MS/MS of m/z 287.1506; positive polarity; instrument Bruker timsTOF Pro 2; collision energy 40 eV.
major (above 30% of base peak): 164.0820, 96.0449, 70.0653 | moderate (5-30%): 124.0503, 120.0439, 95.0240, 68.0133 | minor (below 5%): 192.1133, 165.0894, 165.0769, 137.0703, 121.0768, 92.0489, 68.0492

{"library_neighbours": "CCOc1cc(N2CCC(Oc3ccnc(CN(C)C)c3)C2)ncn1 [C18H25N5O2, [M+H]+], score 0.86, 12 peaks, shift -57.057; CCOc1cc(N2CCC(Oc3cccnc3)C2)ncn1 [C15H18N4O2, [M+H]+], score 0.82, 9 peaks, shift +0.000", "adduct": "[M+H]+", "neutral_mass": "286.1430", "formula": "C15H18N4O2", "fragments": "164.0820 C8H10N3O+, 96.0449 C5H6NO+, 70.0653 C4H8N+", "groups": "pyridine, pyrrolidine, pyrimidine", "smiles": "CCOc1cc(N2CCC(Oc3ccncc3)C2)ncn1", "name": "4-ethoxy-6-[3-(pyridin-4-yloxy)pyrrolidin-1-yl]pyrimidine"}
